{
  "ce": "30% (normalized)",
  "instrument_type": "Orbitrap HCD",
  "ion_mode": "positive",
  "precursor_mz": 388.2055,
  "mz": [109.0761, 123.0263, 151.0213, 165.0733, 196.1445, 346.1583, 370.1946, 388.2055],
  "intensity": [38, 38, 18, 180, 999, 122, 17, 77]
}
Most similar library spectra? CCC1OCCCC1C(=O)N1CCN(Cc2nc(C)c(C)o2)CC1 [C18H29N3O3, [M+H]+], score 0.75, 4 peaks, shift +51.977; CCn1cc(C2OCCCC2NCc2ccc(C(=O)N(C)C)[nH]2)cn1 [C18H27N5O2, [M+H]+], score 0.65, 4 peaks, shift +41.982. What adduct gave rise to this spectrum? [M+H]+. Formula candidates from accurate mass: C21H29N3O2S (+0.5 ppm), C16H24F3N7O (-3.1 ppm), C14H26FN9OS (+4.4 ppm); 37 CHNOPSFCl formulas within 5 ppm. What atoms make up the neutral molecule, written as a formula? C21H29N3O2S. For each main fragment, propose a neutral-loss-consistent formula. 346.1583 C18H24N3O2S+, 196.1445 C10H18N3O+, 165.0733 C10H13S+. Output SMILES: CC(C)Sc1ccc(CC(=O)N2CCC(c3nnc(C(C)C)o3)CC2)cc1.
